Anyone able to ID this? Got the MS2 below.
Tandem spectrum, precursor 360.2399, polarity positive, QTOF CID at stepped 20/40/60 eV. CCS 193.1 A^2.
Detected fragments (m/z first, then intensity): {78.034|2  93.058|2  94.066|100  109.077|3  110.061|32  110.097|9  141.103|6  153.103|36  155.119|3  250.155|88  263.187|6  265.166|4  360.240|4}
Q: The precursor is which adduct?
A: [M+H]+
Q: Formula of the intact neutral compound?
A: C19H29N5O2
Q: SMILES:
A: Cc1nc(CN2CCC(CNC(=O)NCc3ccn(C)c3)CC2)oc1C
